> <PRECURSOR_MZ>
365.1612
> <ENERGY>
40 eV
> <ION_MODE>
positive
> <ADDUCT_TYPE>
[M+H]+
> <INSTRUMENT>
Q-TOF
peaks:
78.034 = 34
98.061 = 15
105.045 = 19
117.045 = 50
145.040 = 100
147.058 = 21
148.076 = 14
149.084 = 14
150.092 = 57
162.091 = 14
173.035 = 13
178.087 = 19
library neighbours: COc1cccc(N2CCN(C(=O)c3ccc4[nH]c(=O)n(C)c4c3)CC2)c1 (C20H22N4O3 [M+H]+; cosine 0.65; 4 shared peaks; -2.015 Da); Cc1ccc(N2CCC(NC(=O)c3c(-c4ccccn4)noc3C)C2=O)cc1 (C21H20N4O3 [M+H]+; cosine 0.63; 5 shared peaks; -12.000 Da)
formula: C20H20N4O3
smiles: COc1cccc(N2CCN(C(=O)c3cc(-c4ccccn4)no3)CC2)c1
